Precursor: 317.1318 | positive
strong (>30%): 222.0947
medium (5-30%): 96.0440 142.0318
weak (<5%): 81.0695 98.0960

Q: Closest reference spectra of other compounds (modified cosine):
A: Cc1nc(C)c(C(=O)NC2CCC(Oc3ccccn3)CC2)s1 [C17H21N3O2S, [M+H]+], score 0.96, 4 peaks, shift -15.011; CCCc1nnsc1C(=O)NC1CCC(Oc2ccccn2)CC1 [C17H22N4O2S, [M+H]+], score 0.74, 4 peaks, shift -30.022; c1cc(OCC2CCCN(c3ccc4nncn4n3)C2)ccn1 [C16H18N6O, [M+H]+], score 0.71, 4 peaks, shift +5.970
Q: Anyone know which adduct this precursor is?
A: [M+H]+
Q: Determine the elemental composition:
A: C17H20N2O2S
Q: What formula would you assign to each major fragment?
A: 222.0947 C12H16NOS+; 142.0318 C6H8NOS+; 96.0440 C5H6NO+
Q: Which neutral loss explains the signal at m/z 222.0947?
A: C5H5NO
Q: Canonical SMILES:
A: O=C(Cc1cccs1)NC1CCC(Oc2ccccn2)CC1
Q: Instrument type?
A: Orbitrap ID-X
Q: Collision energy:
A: NCE 20%
